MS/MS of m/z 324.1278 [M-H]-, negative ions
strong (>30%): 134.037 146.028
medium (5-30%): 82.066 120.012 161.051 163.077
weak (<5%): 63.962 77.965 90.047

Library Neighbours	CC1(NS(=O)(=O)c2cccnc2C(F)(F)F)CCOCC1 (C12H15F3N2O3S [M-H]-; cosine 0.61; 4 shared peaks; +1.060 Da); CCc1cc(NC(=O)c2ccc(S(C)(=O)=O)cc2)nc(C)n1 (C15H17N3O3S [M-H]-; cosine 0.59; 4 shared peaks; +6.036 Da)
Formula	C16H23NO4S
Precursor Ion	C16H22NO4S-
Rdbe	6
Groups	ester; sulfonamide; benzene ring
Smiles	CCOC(=O)c1ccc(CS(=O)(=O)NC(C)(C)C2CC2)cc1
Instrument	Bruker timsTOF Pro 2
Collision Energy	40 eV
Ccs	181.9
